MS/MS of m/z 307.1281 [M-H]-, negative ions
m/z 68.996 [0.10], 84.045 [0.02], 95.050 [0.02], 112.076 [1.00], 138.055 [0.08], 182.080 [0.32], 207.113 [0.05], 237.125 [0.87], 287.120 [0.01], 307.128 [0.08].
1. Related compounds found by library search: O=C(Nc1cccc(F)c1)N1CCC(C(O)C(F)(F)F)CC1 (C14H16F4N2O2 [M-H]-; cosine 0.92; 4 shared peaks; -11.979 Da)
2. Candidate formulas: C13H19F3N2O3 (+1.9 ppm), C11H21F5N2S (+2.6 ppm), C8H17F5N6O (-9.8 ppm), C11H18F6N2O (+9.9 ppm); 35 CHNOPSFCl formulas within 10 ppm
3. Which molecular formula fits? C13H19F3N2O3
4. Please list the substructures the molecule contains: alcohol; urea; trifluoromethyl
5. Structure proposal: O=C(NC1C2COCC21)N1CCCC(O)(C(F)(F)F)CC1
6. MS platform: Bruker timsTOF Pro 2
7. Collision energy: stepped 20/40/60 eV
8. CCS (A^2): 165.4
